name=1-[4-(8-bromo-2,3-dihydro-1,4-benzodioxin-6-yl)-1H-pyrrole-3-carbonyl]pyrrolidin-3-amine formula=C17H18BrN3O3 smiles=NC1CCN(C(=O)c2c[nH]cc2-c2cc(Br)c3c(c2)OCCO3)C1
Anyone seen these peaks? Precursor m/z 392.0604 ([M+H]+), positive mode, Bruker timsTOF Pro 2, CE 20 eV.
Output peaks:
70.066[2] "C4H8N+"
87.092[31] "C4H11N2+"
227.058[6]
305.977[100] "C13H9BrNO3+"
392.061[78] "C17H19BrN3O3+"
